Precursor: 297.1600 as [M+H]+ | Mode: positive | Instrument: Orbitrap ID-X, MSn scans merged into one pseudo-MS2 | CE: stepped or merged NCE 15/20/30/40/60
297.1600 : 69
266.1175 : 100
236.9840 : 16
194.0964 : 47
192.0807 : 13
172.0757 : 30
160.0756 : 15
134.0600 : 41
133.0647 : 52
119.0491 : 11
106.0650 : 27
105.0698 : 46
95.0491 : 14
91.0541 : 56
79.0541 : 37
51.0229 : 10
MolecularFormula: C18H20N2O2. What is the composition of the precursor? C18H21N2O2+. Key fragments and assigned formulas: 266.1175 C17H16NO2+, 194.0964 C14H12N+, 133.0647 C9H9O+, 105.0698 C8H9+, 91.0541 C7H7+. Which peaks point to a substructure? 91.0541 = benzyl/tropylium. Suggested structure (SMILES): CNCc1cccc(NC(=O)C2COc3ccccc3C2)c1.
